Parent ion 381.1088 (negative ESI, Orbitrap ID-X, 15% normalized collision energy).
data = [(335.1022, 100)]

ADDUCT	[M+HCOO]-
FORMULA	C19H16N2O4
FRAGMENTS	335.1022 C19H15N2O4-
GROUPS	amide; benzene ring; pyridine
SMILES	O=c1c2ccccc2c(C(=O)Nc2ccc3c(c2)OCCO3)cn1C
NAME	CeMMEC1
